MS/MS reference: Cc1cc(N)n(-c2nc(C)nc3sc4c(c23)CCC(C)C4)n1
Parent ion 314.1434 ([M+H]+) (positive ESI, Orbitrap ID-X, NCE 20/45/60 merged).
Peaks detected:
high: m/z 314.1427 [C16H20N5S+]
mid: m/z 220.0900 217.0792 [C12H13N2S+] 173.1070 151.0861 97.0102 67.0540 [C5H7+]
